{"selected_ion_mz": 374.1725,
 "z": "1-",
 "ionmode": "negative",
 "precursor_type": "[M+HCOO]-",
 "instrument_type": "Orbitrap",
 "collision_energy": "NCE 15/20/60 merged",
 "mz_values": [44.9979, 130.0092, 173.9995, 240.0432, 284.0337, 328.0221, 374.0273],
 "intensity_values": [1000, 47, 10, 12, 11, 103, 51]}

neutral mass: 329.1739
candidate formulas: C18H23N3O3 (+1.1 ppm), C11H29ClN5O2P (-1.3 ppm), C12H29Cl2N5O (-1.9 ppm), C10H27N5O5S (+3.1 ppm), C15H30ClF2NS (-3.8 ppm); 17 CHNOPSFCl formulas within 5 ppm
formula: C18H23N3O3
smiles: Cc1noc(C)c1CC(=O)N1CCC(O)(Cc2ccncc2)CC1
